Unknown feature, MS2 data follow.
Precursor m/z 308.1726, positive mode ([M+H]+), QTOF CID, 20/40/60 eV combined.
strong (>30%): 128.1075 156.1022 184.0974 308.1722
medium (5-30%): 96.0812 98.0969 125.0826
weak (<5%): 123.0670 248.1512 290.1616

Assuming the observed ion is [M+H]+, M is 308.1726 - 1.0073 = 307.1653 Da.
Mass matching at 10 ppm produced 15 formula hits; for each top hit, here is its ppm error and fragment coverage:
C11H22FN5O4 -0.8 ppm, 98%
C12H26N3O4P -2.5 ppm, 100%
C14H21N5O3 +2.9 ppm, 100%
C9H19F2N9O -8.9 ppm, 100%
Rather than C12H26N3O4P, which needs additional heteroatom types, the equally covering C14H21N5O3 is selected (+2.9 ppm, RDBE 7).
Peak-by-peak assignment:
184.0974 C9H14NO3+, loss of C5H8N4
156.1022 C8H14NO2+, loss of C6H8N4O
128.1075 C7H14NO+, loss of C7H8N4O2
125.0826 C5H9N4+, loss of C9H13NO3
123.0670 C5H7N4+, loss of C9H15NO3
98.0969 C6H12N+, loss of C8H10N4O3
96.0812 C6H10N+, loss of C8H12N4O3
Substructure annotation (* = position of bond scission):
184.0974 *C(=O)CN1CCCCC(OC)C1=O
156.1022 *CN1CCCCC(OC)C1=O
125.0826 *N1CCn2cnnc2C1
123.0670 *N1CCn2cnnc2C1
Confirmed: n1ncn2c1CN(C(=O)CN1CCCCC(OC)C1=O)CC2 (C14H21N5O3).
